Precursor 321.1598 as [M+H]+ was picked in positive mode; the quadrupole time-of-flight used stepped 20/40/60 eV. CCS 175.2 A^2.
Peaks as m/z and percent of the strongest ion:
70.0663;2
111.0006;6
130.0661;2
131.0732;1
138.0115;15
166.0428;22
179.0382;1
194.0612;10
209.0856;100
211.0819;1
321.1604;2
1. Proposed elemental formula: C15H21ClN6
2. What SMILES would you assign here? CCCn1nnnc1CN1CCN(c2cccc(Cl)c2)CC1
